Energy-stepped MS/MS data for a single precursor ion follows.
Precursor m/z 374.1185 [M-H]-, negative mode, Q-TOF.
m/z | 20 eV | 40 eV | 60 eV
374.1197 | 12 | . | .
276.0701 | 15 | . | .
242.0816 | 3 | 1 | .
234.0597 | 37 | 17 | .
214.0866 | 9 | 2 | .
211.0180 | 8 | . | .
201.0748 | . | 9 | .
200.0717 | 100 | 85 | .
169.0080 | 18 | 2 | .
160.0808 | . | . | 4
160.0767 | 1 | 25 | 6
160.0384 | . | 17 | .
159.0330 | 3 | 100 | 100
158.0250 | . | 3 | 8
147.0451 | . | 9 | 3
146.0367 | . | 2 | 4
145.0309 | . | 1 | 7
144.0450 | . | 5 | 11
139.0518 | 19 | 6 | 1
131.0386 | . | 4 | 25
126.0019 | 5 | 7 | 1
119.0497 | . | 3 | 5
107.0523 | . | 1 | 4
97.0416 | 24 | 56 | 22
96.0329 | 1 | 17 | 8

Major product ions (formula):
276.0701 C14H14NO3S-, 234.0597 C12H12NO2S-, 169.0080 C6H5N2O2S-, 160.0767 C10H10NO-, 159.0330 C9H5NO2-, 139.0518 C6H7N2O2-, 131.0386 C8H5NO-, 97.0416 C4H5N2O-
Neutral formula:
C18H21N3O4S
SMILES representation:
Cc1cc(NC(=O)CSCC(=O)N(Cc2cccc(O)c2)C2CC2)no1
